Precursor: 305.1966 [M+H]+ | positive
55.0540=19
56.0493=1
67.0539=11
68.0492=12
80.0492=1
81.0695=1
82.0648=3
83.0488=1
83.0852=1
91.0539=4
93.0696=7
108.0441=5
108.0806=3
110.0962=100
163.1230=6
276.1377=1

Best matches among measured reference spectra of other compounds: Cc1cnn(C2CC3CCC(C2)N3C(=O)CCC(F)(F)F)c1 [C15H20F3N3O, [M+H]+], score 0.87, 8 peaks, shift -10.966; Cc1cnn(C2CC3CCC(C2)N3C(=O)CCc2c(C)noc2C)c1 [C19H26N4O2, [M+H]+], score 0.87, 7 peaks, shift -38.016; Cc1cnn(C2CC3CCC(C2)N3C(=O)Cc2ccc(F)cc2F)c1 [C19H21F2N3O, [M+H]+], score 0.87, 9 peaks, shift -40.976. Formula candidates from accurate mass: C11H25ClN8 (+0.8 ppm), C16H24N4O2 (-2.0 ppm), C11H24F4N4O (+2.3 ppm), C9H24N10S (-4.2 ppm); 7 CHNOPSFCl formulas within 5 ppm. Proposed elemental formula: C16H24N4O2. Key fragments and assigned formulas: 110.0962 C7H12N+, 93.0696 C7H9+, 68.0492 C4H6N+, 67.0539 C5H7+, 55.0540 C4H7+. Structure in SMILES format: COCc1cn(C2CC3CCC(C2)N3C(=O)C2CCC2)nn1. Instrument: Orbitrap ID-X. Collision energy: 60% (normalized).
